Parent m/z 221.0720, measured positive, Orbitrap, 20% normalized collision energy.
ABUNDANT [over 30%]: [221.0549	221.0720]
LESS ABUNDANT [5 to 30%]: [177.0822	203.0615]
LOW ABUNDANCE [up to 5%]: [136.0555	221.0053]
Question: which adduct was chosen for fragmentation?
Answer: [M+H]+
Question: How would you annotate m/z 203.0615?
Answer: C11H8FN2O+
Question: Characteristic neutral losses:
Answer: H2O (water) to 203.0615, CO2 (carbon dioxide) to 177.0822
Question: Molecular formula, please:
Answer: C11H9FN2O2
Question: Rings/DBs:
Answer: 8
Question: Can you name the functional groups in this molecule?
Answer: carboxylic acid; benzene ring; pyrazole; aryl fluoride
Question: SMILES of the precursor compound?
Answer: Cc1nn(-c2ccc(F)cc2)cc1C(=O)O
